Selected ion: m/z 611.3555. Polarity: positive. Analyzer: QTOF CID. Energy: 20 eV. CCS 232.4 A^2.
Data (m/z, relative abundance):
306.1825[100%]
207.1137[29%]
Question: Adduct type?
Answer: [2M+H]+
Question: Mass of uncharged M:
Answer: 305.1739
Question: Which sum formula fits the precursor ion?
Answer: C32H47N6O6+
Question: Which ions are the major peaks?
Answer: 306.1825 C16H24N3O3+; 207.1137 C11H15N2O2+
Question: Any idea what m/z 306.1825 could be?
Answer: C16H24N3O3+
Question: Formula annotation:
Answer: C16H23N3O3
Question: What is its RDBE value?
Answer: 7
Question: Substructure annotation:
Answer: amide, phenol, urea, benzene ring, piperazine
Question: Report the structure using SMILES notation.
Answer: CCC(C)NC(=O)N1CCN(C(=O)c2cccc(O)c2)CC1
